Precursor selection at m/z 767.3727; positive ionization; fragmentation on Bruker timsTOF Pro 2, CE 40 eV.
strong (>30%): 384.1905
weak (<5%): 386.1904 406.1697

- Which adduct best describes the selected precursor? [2M+H]+
- Molecular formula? C19H24F3N3O2
